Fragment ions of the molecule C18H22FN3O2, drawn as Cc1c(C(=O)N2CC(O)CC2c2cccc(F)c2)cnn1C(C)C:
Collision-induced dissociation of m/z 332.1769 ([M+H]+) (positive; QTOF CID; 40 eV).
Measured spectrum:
109.040   1000
123.061   73
147.061   109
151.087   298
164.087   91
290.131   119
CCS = 177.3
